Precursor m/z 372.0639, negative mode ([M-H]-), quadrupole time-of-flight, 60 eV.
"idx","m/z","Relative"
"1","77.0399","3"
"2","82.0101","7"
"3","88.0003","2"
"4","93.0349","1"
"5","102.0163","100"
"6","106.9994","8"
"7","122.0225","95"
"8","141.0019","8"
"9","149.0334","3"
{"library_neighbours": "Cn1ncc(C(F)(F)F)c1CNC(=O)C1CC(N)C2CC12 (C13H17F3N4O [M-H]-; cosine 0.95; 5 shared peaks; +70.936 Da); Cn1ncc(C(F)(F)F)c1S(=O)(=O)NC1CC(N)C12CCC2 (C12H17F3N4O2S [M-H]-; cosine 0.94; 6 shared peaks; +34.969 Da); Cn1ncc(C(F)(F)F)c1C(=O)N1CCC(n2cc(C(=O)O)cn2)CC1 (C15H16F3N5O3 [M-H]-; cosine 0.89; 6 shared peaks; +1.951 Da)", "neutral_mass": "373.0708", "candidate_formulas": "C17H12FN3O6 (+0.4 ppm), C15H14F3N3O3S (+1.0 ppm), C21H15N3S2 (+1.2 ppm), C19H12N5O2P (-4.5 ppm), C15H11F4N3O4 (+7.0 ppm); 149 CHNOPSFCl formulas within 10 ppm", "formula": "C15H14F3N3O3S", "smiles": "c12ccccc1C(NC(=O)c1c(C(F)(F)F)cnn1C)CCS2(=O)=O"}
